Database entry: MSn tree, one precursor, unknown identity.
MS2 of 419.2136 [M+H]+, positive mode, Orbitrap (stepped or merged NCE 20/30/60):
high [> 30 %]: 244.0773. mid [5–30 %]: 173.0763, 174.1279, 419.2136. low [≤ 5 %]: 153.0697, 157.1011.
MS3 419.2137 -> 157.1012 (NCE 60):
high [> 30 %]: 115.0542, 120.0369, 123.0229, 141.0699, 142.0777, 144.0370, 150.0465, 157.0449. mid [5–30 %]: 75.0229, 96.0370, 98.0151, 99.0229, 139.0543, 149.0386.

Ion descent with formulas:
C26H28FN2O2+ -(C14H15FN2O2)-> C12H13+
{"formula": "C26H27FN2O2", "class": "Benzene and substituted derivatives / Diphenylethers", "name": "Aticaprant", "smiles": "O(c1ccc(CN2CCCC2c2cc(C)cc(C)c2)cc1)c1ccc(C(N)=O)cc1F"}
